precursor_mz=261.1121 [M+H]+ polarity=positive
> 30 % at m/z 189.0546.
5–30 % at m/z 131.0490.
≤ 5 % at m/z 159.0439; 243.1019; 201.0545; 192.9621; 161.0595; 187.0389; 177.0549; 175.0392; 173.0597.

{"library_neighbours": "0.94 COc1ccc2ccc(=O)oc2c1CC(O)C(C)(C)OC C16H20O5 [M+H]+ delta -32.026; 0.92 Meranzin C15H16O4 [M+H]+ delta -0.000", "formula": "C15H16O4", "fragments": "243.1019 C15H15O3+, 189.0546 C11H9O3+, 159.0439 C10H7O2+, 131.0490 C9H7O+", "np_class": "Shikimates and Phenylpropanoids / Coumarins / Simple coumarins", "smiles": "CC(C)C(=O)Cc1c(OC)ccc2ccc(=O)oc12", "name": "Isomeranzin", "main_family": "Rutaceae", "instrument": "Orbitrap ID-X", "collision_energy": "NCE 30%"}
